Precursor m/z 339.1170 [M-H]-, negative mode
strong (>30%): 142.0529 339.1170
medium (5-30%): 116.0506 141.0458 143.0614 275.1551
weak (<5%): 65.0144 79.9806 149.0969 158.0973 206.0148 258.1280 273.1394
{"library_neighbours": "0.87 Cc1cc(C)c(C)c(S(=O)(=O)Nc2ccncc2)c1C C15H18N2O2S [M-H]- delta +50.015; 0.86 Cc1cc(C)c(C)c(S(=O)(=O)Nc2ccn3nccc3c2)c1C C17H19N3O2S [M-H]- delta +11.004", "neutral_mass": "340.1245", "candidate_formulas": "C11H16N8O5 (-0.3 ppm), C19H20N2O2S (-0.8 ppm), C17H22FO4P (+0.9 ppm), C14H21ClN6S (+1.7 ppm); 35 CHNOPSFCl formulas within 5 ppm", "formula": "C19H20N2O2S", "smiles": "Cc1c(C)cc(C)c(C)c1S(=O)(=O)Nc1cnc2ccccc2c1", "instrument": "Orbitrap ID-X, MSn scans merged into one pseudo-MS2", "collision_energy": "NCE 20/40/45/60 merged"}
